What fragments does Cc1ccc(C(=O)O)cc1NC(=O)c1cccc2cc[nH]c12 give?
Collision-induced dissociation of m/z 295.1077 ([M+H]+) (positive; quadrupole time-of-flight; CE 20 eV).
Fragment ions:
+, 0-5%	116.050 / 295.108
++, 5-30%	118.066 / 134.061 / 277.098
+++, 30-100%	144.045
Collision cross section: 171.4
